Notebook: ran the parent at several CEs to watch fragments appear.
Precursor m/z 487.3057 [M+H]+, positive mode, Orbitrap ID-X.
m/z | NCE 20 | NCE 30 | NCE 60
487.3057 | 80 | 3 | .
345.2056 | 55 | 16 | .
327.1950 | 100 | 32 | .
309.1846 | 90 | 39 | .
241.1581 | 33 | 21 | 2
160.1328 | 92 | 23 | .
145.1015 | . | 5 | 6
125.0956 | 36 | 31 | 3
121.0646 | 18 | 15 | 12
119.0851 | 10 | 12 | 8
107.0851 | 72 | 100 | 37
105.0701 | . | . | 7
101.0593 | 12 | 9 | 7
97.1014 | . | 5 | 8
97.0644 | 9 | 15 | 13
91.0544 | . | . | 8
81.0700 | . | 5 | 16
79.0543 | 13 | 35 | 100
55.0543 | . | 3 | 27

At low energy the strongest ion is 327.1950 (C21H27O3+), but at high energy 79.0543 (C6H7+) outgrows it.
Fragments	345.2056 C21H29O4+, 327.1950 C21H27O3+, 309.1846 C21H25O2+, 241.1581 C17H21O+, 125.0956 C8H13O+, 121.0646 C8H9O+, 119.0851 C9H11+, 107.0851 C8H11+
Formula	C29H42O6
Smiles	CC12CCC(=O)C=C1CCC1C2C(O)CC2(C)C1CCC2(O)C(=O)COC(=O)CCC1CCCC1
Name	Hydrocortisone cypionate
